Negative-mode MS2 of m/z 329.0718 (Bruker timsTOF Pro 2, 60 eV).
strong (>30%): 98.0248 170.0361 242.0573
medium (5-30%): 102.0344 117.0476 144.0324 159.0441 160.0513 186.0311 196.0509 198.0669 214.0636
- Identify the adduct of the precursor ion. [M-H]-
- Neutral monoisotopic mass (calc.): 330.0787
- Interpret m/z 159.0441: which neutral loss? C5H6N4OS
- Formula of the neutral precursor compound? C15H14N4O3S
- Groups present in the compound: amide, imide, benzene ring
- Structure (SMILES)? CCc1nnc(NC(=O)c2cccc(N3C(=O)CCC3=O)c2)s1
